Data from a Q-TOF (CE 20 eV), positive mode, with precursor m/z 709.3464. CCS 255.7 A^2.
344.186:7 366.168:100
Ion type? [2M+Na]+. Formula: C20H25NO4.
